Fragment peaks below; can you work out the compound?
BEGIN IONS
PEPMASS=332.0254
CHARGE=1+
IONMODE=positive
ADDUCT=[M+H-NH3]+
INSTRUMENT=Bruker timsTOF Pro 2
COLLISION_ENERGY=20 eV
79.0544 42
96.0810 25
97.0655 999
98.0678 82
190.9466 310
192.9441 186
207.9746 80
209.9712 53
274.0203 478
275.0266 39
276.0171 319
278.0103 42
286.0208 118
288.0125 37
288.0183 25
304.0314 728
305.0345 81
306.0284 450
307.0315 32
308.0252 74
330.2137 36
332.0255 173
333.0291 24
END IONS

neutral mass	348.0444
precursor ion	C14H13Cl2FNO3+
formula	C14H15Cl2FN2O3
smiles	NC(=O)C1(CNC(=O)c2cc(F)c(Cl)cc2Cl)CCOCC1
